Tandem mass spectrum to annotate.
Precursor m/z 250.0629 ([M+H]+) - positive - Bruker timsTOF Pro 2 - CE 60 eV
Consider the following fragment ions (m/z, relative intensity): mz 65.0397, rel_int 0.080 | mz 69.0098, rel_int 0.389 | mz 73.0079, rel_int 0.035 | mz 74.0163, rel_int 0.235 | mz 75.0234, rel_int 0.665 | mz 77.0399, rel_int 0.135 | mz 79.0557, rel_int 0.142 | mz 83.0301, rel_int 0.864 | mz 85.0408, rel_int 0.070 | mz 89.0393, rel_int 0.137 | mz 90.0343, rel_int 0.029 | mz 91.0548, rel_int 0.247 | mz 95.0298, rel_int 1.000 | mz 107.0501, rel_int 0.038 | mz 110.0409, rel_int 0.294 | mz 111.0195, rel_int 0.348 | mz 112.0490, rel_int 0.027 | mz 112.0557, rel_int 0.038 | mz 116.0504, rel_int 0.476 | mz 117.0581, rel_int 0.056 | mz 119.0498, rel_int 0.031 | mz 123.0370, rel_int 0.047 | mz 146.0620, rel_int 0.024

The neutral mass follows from [M+H]+ as 250.0629 - 1.0073 = 249.0556 Da.
There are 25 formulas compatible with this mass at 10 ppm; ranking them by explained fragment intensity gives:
C11H8FN3O3 +2.6 ppm, 100%
C6H9ClFN7O +6.1 ppm, 99%
C8H9F2N3O4 -2.0 ppm, 90%
C9H13FNO4P -4.0 ppm, 89%
On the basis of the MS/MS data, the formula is C11H8FN3O3 (+2.6 ppm; 9 rings and double bonds).
Major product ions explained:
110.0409 C6H5FN+, loss of C5H4N2O3
95.0298 C6H4F+, loss of C5H5N3O3
85.0408 C3H5N2O+, loss of C8H4FNO2
75.0234 C6H3+, loss of C5H6FN3O3
69.0098 C2HN2O+, loss of C9H8FNO2
The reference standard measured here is N'-(3-fluorophenyl)-N-(1,2-oxazol-3-yl)ethanediamide, C11H8FN3O3, O=C(Nc1cccc(F)c1)C(=O)Nc1ccon1.
